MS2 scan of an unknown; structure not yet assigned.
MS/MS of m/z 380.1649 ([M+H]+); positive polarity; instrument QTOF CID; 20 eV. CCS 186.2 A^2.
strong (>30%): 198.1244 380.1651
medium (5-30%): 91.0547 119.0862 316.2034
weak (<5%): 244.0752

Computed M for [M+H]+: 380.1649 - 1.0073 = 379.1576
Within 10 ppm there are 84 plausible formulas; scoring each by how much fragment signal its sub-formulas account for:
C15H26FN3O5S -0.3 ppm, 100%
C11H25N9O2S2 +1.0 ppm, 100%
C18H25N3O4S +2.8 ppm, 100%
C18H25N3O4S or C11H25N9O2S2? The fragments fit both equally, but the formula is C18H25N3O4S (+2.8 ppm, RDBE 8).
Which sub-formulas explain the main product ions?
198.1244 C9H16N3O2+, loss of C9H10O2S
119.0862 C9H11+, loss of C9H15N3O4S
91.0547 C7H7+, loss of C11H19N3O4S; benzyl/tropylium
Substructures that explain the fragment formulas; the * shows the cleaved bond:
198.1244 *N1CCOC(c2nnc(C(C)C)o2)C1
119.0862 *CC(C)c1ccccc1
91.0547 *C(*)c1ccccc1
Annotation: CC(C)c1nnc(C2CN(S(=O)(=O)CC(C)c3ccccc3)CCO2)o1, C18H25N3O4S
